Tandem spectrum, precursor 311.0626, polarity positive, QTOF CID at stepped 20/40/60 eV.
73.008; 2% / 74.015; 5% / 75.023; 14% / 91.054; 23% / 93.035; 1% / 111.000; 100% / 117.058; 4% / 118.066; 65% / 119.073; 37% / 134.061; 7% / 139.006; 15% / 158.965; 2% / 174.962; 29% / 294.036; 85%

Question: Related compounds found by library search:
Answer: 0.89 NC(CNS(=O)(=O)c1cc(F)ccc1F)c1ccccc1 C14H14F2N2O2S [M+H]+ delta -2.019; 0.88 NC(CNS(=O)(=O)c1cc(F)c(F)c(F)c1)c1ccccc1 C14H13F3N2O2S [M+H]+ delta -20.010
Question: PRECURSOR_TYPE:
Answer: [M+H]+
Question: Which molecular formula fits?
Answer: C14H15ClN2O2S
Question: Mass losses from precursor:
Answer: H3N (ammonia) to 294.036
Question: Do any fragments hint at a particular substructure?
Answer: 91.054 = benzyl/tropylium
Question: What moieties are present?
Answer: primary amine, sulfonamide, benzene ring, aryl chloride
Question: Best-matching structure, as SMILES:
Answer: O=S(=O)(NCC(N)c1ccccc1)c1ccccc1Cl
